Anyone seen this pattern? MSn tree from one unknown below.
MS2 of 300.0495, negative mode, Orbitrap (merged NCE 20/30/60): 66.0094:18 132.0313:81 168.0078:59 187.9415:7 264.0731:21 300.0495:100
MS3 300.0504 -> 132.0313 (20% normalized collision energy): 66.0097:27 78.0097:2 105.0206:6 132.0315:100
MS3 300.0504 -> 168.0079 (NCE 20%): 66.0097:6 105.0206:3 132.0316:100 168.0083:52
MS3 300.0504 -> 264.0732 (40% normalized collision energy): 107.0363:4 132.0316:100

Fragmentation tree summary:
C10H11ClN5O4- -(C5H9ClO4)-> C5H2N5-
C10H11ClN5O4- -(C5H8O4)-> C5H3ClN5-
C10H11ClN5O4- -(ClH)-> C10H10N5O4-
1. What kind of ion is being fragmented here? [M-H]-
2. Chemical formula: C10H12ClN5O4
3. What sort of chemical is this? Purine nucleosides
4. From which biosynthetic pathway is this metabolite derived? Carbohydrates; Nucleosides
5. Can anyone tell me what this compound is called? 2-Chloroadenosine
6. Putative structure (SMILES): Nc1nc(Cl)nc2c1ncn2C1OC(CO)C(O)C1O
7. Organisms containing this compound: Ophiocordyceps sinensis
